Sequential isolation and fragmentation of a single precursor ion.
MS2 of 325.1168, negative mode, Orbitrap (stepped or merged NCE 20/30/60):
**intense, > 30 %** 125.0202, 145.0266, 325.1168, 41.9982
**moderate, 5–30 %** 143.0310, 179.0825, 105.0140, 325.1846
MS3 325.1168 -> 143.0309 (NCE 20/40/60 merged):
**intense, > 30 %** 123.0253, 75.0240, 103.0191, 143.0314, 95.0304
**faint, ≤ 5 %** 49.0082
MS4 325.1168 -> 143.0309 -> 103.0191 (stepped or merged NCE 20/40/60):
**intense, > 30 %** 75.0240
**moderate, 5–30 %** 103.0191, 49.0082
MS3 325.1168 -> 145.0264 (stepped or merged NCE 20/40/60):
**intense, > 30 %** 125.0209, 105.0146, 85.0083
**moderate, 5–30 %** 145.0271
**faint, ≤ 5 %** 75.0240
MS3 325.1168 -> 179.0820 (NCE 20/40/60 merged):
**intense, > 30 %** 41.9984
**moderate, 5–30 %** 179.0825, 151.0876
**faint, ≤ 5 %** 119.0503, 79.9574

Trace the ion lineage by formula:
C16H16F3N2O2- -(C9H12N2O2)-> C7H4F3-
C16H16F3N2O2- -(C7H5F3)-> C9H11N2O2-
ADDUCT	[M-H]-
FORMULA	C16H17F3N2O2
SMILES	O=C1CCC(NC(=O)c2cccc(C(F)F)c2F)C2(CCC2)N1
NAME	3-(difluoromethyl)-2-fluoro-N-{6-oxo-5-azaspiro[3.5]nonan-9-yl}benzamide
